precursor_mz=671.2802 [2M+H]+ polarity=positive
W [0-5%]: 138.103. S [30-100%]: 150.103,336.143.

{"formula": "C16H16F3N5", "precursor_ion": "C32H33F6N10+", "groups": "aniline nitrogen, nitrile, benzene ring, trifluoromethyl", "smiles": "N#Cc1cc(C(F)(F)F)ccc1NCc1nnc2n1CCCCC2", "name": "2-[({5H,6H,7H,8H,9H-[1,2,4]triazolo[4,3-a]azepin-3-yl}methyl)amino]-5-(trifluoromethyl)benzonitrile", "instrument": "Bruker timsTOF Pro 2", "collision_energy": "60 eV", "ccs": "248.8"}
